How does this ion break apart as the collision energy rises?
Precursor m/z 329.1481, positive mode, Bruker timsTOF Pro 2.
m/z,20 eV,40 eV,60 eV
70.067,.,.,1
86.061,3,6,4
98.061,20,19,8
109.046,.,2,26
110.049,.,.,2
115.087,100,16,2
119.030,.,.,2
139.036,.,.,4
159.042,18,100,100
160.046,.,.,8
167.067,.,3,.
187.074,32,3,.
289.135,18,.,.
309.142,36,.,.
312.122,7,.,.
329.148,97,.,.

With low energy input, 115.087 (C5H11N2O+) is the prominent product ion; with high energy input, 159.042 (C8H6F3+) is.
1. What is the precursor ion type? [M+H]+
2. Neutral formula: C16H19F3N2O2
3. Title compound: 1-{2-methyl-3-[4-(trifluoromethyl)phenyl]propanoyl}pyrrolidine-3-carboxamide
4. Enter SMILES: CC(Cc1ccc(C(F)(F)F)cc1)C(=O)N1CCC(C(N)=O)C1
